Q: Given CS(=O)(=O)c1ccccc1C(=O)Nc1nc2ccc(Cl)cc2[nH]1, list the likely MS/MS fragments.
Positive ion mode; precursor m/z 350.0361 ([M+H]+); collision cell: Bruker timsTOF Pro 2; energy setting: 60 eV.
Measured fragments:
76.0311:282[C6H4+] 80.0261:309 81.0339:464 91.0546:259 92.0262:311 104.0262:708 109.0288:245 110.0365:176 120.0212:205 121.0286:159 151.9934:535 183.0121:999[C8H7O3S+]
Collision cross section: 172.1
